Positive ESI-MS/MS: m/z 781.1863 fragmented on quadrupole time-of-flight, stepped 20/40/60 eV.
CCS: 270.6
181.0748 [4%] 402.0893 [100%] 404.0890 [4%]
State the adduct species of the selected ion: [2M+Na]+. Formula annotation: C20H17N3O3S.
